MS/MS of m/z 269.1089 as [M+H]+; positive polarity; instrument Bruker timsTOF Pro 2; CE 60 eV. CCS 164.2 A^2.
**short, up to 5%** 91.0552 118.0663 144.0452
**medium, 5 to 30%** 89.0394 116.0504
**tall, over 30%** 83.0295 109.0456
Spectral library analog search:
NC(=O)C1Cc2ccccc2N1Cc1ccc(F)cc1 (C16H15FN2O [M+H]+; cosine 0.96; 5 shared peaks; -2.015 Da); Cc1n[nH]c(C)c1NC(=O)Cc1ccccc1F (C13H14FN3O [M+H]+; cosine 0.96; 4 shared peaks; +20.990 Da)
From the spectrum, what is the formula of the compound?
C16H13FN2O
Assign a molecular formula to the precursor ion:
C16H14FN2O+
For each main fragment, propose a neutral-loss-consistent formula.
109.0456 C7H6F+
Candidate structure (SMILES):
O=C(NCc1ccc(F)cc1)c1ccc2cc[nH]c2c1
